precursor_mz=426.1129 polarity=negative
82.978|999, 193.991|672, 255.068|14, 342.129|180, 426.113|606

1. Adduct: [M-H]-
2. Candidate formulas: C19H23F2N3O2S2 (+0.5 ppm), C11H19F2N9O5S (+0.9 ppm), C14H28Cl2FNO8 (+6.0 ppm), C15H19F2N9S2 (+6.8 ppm), C17H25Cl2F2N3O3 (-9.2 ppm); 217 CHNOPSFCl formulas within 10 ppm
3. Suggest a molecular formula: C19H23F2N3O2S2
4. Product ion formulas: 342.129 C18H20N3O2S-, 193.991 C6H6F2NS2-, 82.978 CHF2S-
5. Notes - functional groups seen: amide, tertiary amine, thioether, benzene ring, morpholine, thiazole
6. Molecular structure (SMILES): Cc1nc(SC(F)F)sc1CC(=O)NC(CN1CCOCC1)c1ccccc1
7. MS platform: Bruker timsTOF Pro 2
8. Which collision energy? 20 eV
9. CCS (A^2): 208.8
